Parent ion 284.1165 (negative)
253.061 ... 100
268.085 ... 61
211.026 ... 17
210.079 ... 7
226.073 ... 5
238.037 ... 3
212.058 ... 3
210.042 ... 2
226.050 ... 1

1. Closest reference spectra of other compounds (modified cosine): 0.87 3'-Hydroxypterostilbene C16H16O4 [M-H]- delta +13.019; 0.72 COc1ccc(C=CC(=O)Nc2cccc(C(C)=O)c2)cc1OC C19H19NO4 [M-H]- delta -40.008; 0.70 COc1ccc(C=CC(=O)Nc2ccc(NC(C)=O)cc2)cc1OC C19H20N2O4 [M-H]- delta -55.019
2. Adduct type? [M-H]-
3. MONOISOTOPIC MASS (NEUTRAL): 285.1226
4. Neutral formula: C14H15N5O2
5. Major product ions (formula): 268.085 C13H10N5O2-, 253.061 C12H7N5O2-, 226.073 C11H8N5O-, 210.079 C11H8N5-
6. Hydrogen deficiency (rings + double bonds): 10
7. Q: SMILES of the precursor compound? COc1cc(Nc2ncnc3c2cnn3C)cc(OC)c1
8. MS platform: Bruker timsTOF Pro 2
9. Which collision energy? 40 eV
10. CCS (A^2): 169.7
